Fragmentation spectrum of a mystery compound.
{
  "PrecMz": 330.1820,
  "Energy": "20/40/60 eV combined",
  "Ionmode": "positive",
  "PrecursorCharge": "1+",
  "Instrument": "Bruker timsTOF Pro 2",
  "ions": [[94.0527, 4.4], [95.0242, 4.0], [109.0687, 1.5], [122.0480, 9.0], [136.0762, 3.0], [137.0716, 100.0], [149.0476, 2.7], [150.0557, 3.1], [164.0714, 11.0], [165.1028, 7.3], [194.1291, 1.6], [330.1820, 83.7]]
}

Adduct [M+H]+ -> M = 330.1820 - 1.0073 = 329.1747 Da
Accurate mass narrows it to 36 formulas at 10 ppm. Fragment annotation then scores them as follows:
C15H24FN3O4 -1.1 ppm, 99%
C18H23N3O3 +2.4 ppm, 99%
C12H24N7O2P +5.5 ppm, 99%
C11H20FN9O2 +7.1 ppm, 99%
C15H27N3O3S -7.9 ppm, 100%
Coverage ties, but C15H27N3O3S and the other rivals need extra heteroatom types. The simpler C18H23N3O3 is right (+2.4 ppm; RDBE 9).
Fragment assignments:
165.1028 C9H13N2O+, loss of C9H11NO2
164.0714 C9H10NO2+, loss of C9H14N2O
137.0716 C7H9N2O+, loss of C11H15NO2
122.0480 C6H6N2O+, loss of C12H18NO2
94.0527 C5H6N2+, loss of C13H18NO3
Bond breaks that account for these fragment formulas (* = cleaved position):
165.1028 *C(=O)c1cc(C(C)C)nn1CC
164.0714 *N1CCOc2ccc(OC)cc21
137.0716 *C(=O)c1cc(C(C)C)nn1*
122.0480 *C(=O)c1cc(*)nn1CC
Hence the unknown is CCn1nc(C(C)C)cc1C(=O)N1CCOc2ccc(OC)cc21, corresponding to C18H23N3O3.
